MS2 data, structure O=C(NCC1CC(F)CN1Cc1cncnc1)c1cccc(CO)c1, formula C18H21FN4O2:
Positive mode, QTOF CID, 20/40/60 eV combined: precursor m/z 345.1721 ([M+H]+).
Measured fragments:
89.0387 65 C7H5+
93.0451 17 C5H5N2+
107.0497 16
135.0448 100 C8H7O2+
194.1094 21 C10H13FN3+
251.1190 24 C13H16FN2O2+
327.1619 29 C18H20FN4O+
345.1728 89 C18H22FN4O2+
CCS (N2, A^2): 182.8
